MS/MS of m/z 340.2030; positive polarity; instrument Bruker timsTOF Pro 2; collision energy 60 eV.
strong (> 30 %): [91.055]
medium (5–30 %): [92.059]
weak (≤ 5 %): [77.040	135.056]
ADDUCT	[M+H]+
FORMULA	C20H25N3O2
PRECURSOR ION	C20H26N3O2+
FRAGMENTS	135.056 C7H7N2O+; 91.055 C7H7+
GROUPS	amide; benzene ring; pyrazole
SMILES	O=C(c1cc(C2CC2)[nH]n1)N(Cc1ccccc1)CC1CCOCC1
NAME	N-benzyl-5-cyclopropyl-N-[(oxan-4-yl)methyl]-1H-pyrazole-3-carboxamide
